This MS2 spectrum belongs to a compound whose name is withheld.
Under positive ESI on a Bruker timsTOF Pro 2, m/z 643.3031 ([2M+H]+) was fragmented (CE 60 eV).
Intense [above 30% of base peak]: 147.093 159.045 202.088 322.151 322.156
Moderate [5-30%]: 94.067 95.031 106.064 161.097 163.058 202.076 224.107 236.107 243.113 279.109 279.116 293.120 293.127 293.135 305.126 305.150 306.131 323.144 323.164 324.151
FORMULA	C19H19N3O2
GROUPS	amide; secondary amine; benzene ring; pyridine; piperazine; furan
SMILES	Cc1ccc2oc(C(=O)N3CCNCC3c3cccnc3)cc2c1
